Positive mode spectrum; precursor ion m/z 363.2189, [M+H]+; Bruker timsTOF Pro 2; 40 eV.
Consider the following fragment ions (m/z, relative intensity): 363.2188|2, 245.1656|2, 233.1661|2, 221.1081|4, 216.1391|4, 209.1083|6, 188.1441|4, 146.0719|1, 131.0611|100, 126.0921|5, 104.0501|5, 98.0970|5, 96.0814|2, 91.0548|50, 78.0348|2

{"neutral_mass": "362.2107", "precursor_ion": "C22H27N4O+", "fragments": "216.1391 C14H18NO+; 209.1083 C14H13N2+; 188.1441 C13H18N+; 131.0611 C8H7N2+; 126.0921 C7H12NO+; 104.0501 C7H6N+; 98.0970 C6H12N+; 91.0548 C7H7+", "diagnostic_ions": "91.0548 = benzyl/tropylium", "formula": "C22H26N4O", "rdbe": "12", "groups": "amide, tertiary amine, benzene ring, pyridine, piperidine, pyrazole", "smiles": "CC1(C(=O)NCc2cnn3ccccc23)CCN(Cc2ccccc2)CC1"}
